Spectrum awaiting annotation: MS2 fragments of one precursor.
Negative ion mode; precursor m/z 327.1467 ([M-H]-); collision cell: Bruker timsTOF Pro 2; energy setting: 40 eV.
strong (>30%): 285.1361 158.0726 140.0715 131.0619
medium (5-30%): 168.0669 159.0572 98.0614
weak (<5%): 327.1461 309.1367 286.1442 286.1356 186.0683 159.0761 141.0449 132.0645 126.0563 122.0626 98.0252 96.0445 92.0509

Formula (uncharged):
C17H20N4O3
Anyone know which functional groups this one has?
amide; alcohol; benzene ring; piperidine; pyrazole
Any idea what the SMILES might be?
CC(=O)N1CCCC(O)(C(=O)Nc2cnn(-c3ccccc3)c2)C1
Name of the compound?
1-acetyl-3-hydroxy-N-(1-phenyl-1H-pyrazol-4-yl)piperidine-3-carboxamide
